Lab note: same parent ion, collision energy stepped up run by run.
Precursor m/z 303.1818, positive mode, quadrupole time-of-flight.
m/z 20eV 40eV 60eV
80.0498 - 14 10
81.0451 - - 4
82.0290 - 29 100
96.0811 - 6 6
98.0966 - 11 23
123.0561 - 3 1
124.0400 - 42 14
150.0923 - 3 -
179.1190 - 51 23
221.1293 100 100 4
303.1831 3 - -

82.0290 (C4H4NO+) becomes the base peak at high energy, while 221.1293 (C12H17N2O2+) holds that role at low energy.
The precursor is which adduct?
[M+H]+
Formula:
C16H22N4O2
Best-matching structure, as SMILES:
Cc1cnn(CC2CCCCN2C(=O)c2c(C)noc2C)c1
